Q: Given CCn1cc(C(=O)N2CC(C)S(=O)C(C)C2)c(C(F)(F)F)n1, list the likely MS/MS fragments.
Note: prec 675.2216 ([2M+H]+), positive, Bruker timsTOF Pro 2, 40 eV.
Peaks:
# BIG PEAKS (over 30%)
130.0692 [C6H12NS+], 338.1147 [C13H19F3N3O2S+]
# MID-SIZE PEAKS (5 to 30%)
228.0964, 248.1006 [C10H13F3N3O+]
# SMALL PEAKS (up to 5%)
73.0111 [C3H5S+]
Collision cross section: 247.8
